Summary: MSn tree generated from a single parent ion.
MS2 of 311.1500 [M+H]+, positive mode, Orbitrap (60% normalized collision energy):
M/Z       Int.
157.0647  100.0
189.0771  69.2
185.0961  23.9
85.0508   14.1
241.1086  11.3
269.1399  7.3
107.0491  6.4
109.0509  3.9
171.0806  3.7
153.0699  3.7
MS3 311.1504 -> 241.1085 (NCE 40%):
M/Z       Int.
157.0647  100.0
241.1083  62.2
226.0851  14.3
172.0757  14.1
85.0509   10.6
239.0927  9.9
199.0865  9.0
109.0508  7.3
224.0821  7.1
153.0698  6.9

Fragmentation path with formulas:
C17H19N4O2+ -(C4H6O)-> C13H13N4O+
Question: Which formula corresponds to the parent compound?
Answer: C17H18N4O2
Question: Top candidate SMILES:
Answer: CCOc1ccc(C2C3=C(CCCC3=O)Nc3ncnn32)cc1
